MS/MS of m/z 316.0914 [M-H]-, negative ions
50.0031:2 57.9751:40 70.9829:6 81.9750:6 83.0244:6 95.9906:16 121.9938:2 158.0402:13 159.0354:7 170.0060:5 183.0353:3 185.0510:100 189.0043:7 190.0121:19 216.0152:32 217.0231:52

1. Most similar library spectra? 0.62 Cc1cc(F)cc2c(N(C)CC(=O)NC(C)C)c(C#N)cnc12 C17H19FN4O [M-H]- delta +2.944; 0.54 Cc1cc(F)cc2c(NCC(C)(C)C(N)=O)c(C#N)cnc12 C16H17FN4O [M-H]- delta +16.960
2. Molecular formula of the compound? C16H16FN3OS
3. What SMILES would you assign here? C(=O)(NC(C)(C)C)c1csc2nc(-c3ccc(F)cc3)cn12
4. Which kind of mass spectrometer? Orbitrap ID-X
5. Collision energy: NCE 60
